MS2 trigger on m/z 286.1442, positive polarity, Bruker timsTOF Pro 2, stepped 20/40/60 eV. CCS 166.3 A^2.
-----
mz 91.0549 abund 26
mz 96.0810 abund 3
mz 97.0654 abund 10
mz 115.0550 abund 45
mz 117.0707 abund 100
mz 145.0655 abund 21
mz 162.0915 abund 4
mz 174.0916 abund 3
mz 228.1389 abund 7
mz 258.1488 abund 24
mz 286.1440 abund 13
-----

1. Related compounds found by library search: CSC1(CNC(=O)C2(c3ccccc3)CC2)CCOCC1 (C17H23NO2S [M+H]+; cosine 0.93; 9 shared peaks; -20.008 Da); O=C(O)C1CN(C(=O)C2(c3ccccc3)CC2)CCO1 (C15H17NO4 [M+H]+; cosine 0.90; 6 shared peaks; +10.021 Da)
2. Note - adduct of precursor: [M+H-NH3]+
3. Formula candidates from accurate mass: C10H22N8OS (-0.8 ppm), C17H22N2O3 (+1.4 ppm), C13H26F3O2P (+4.0 ppm); 21 CHNOPSFCl formulas within 10 ppm
4. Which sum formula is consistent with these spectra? C17H22N2O3
5. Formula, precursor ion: C17H20NO3+
6. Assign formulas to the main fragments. 258.1488 C16H20NO2+; 228.1389 C15H18NO+; 162.0915 C10H12NO+; 145.0655 C10H9O+; 117.0707 C9H9+; 115.0550 C9H7+; 97.0654 C6H9O+; 91.0549 C7H7+
7. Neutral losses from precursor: CO (carbon monoxide) to 258.1488
8. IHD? 8
9. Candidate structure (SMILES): C1CC1(C(=O)NCC1(C(N)=O)CCOCC1)c1ccccc1
10. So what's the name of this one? 4-{[(1-phenylcyclopropyl)formamido]methyl}oxane-4-carboxamide
